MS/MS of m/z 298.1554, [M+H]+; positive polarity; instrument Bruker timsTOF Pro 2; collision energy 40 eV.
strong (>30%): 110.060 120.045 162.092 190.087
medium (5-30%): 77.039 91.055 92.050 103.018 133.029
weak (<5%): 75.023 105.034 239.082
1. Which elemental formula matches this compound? C17H19N3O2
2. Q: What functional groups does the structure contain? amide, benzene ring, pyridine
3. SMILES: CCCNC(=O)c1cccc(C(=O)Nc2ccnc(C)c2)c1
